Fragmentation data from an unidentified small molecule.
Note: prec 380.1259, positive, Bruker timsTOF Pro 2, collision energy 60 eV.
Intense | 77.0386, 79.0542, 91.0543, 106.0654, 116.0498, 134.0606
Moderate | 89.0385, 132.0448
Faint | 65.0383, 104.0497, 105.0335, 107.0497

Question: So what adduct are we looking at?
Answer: [M+H]+
Question: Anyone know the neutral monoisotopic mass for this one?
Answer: 379.1177
Question: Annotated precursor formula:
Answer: C15H21F3N3O3S+
Question: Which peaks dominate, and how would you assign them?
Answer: 134.0606 C8H8NO+; 116.0498 C8H6N+; 106.0654 C7H8N+
Question: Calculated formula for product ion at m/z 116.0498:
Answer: C8H6N+
Question: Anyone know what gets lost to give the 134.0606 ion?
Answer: C7H13F3N2O2S
Question: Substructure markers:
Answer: 105.0335 = benzoyl; 77.0386 = phenyl
Question: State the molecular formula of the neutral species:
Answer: C15H20F3N3O3S
Question: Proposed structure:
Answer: CNc1ccccc1C(=O)N1CC(C(F)(F)F)C(S(=O)(=O)N(C)C)C1
